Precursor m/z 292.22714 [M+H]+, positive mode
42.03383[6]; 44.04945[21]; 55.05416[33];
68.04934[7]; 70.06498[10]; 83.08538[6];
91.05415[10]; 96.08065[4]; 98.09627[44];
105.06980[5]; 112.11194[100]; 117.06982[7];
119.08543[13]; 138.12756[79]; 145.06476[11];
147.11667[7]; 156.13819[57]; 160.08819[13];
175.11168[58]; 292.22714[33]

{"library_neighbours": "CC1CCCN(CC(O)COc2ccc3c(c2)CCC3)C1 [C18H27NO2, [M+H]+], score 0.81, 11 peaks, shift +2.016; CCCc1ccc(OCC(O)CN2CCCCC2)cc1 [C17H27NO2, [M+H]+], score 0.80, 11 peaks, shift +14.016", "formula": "C18H29NO2", "precursor_ion": "C18H30NO2+", "name": "3-(2-Methyl-1-piperidyl)-1-(2,3,5-trimethylphenoxy)-2-propanol", "smiles": "C1CCC(C)N(CC(O)COc2cc(C)cc(C)c2C)C1", "instrument": "Orbitrap ID-X, MSn scans merged into one pseudo-MS2", "collision_energy": "stepped or merged NCE 20/40/45/60"}
